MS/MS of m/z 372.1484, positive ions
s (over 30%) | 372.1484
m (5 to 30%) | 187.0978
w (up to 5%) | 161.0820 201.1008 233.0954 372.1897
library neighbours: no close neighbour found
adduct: [M+H]+
neutral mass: 371.1416
formula: C18H21N5O2S
precursor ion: C18H22N5O2S+
fragments: 187.0978 C10H11N4+
smiles: Cc1ccc(C)c(S(=O)(=O)NCCNc2ccc(-n3cccc3)nn2)c1
instrument: Orbitrap ID-X
collision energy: NCE 20%
